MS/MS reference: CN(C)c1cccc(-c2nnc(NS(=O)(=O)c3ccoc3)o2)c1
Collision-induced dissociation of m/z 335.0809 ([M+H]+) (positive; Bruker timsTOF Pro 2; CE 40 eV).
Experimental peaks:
106.065 64 C7H8N+
120.081 167 C8H10N+
121.089 999 C8H11N+
130.980 41 C4H3O3S+
134.060 29
145.076 51
146.082 55
147.092 50
148.076 229
161.069 82
163.087 41
189.078 52 C9H9N4O+
203.093 485 C10H11N4O+
204.101 481
